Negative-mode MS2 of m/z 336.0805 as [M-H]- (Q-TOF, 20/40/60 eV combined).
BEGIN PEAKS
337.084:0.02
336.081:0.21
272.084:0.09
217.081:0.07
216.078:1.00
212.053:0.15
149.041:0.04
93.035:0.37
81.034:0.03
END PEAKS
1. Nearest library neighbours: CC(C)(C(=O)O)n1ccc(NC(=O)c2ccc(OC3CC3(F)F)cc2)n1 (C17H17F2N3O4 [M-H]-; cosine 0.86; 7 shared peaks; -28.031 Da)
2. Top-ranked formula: C15H13F2N3O4
3. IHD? 10
4. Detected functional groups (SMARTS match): carboxylic acid; amide; benzene ring; pyrazole
5. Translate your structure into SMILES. c1cc(NC(=O)c2ccc(OC3CC3(F)F)cc2)nn1CC(=O)O
